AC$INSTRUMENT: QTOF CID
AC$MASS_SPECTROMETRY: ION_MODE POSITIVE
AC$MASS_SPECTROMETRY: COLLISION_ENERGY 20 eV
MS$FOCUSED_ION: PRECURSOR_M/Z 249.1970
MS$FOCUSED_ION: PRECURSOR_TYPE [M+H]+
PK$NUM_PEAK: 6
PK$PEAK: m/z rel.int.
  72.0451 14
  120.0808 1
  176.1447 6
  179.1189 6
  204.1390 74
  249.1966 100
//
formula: C15H24N2O
fragments: 204.1390 C13H18NO+, 179.1189 C10H15N2O+, 176.1447 C12H18N+, 72.0451 C3H6NO+
name: 3-[(2,2-dimethylpropyl)amino]-N,N,2-trimethylbenzamide
smiles: Cc1c(NCC(C)(C)C)cccc1C(=O)N(C)C
